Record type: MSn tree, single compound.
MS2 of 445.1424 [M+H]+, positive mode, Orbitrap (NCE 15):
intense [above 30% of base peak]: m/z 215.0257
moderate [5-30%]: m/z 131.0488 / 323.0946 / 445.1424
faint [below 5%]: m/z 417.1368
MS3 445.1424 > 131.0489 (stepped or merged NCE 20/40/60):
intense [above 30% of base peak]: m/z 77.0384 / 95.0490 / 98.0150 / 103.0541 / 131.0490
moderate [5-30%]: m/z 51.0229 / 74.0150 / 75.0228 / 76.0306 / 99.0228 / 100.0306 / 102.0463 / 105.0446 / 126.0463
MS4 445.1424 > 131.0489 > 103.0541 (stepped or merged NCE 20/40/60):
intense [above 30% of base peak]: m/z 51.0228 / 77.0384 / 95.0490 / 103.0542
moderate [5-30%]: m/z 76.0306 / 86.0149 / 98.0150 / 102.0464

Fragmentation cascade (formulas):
C25H22ClN4O2+ -(C16H15ClN4O)-> C9H7O+ -(CO)-> C8H7+
formula: C25H21ClN4O2
smiles: O=C(c1ccc(-c2cccc(Cl)c2)cc1)N1CC(n2cc(COc3ccccc3)nn2)C1
